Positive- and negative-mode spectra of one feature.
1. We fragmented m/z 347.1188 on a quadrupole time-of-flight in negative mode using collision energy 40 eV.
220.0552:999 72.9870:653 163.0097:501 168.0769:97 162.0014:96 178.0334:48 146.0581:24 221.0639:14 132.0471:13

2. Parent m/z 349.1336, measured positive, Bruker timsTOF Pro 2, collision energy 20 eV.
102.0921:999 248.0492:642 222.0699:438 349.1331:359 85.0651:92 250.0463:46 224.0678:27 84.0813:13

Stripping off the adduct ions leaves 348.1261 from 347.1188 as [M-H]-; 348.1263 from 349.1336 as [M+H]+.
Q: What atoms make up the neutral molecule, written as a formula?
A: C16H20N4O3S
Q: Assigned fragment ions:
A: from the [M-H]- precursor, 220.0552 C10H10N3OS-, 163.0097 C6H3N4S-
Q: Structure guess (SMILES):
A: COc1cccc(Cc2nnc(NC(=O)NCC3CCCO3)s2)c1
